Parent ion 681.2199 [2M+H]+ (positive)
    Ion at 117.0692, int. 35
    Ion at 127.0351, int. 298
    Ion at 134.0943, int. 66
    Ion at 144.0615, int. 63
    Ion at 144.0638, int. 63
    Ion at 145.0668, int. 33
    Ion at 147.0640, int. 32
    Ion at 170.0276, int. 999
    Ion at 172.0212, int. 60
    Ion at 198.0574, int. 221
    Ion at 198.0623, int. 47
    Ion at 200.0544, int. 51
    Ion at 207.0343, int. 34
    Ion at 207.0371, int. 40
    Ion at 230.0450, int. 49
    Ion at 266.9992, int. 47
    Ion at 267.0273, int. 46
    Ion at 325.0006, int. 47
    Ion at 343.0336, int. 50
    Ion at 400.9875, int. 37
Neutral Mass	340.1057
Formula	C16H18F2N2O2S
Fragments	170.0276 C7H8NO2S+; 144.0615 C7H8F2N+; 127.0351 C7H5F2+
Smiles	CCC(NCc1cc(F)ccc1F)c1cccc(S(N)(=O)=O)c1
Name	3-(1-{[(2,5-difluorophenyl)methyl]amino}propyl)benzene-1-sulfonamide
Instrument	Bruker timsTOF Pro 2
Collision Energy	60 eV
Ccs	241.2
